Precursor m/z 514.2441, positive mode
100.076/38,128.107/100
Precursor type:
[M+H]+
Identify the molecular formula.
C29H31N5O4
Which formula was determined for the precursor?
C29H32N5O4+
Fragmentation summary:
128.107 C7H14NO+, 100.076 C5H10NO+
Any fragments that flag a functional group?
100.076 = methylene-morpholinium
What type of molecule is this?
Benzenoids > Benzene and substituted derivatives > Anilides
Structure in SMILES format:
COc1cc2c(Nc3ccc(NC(=O)c4ccccc4)cc3)ncnc2cc1OCCCN1CCOCC1
MS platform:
Orbitrap ID-X
Which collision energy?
60% (normalized)
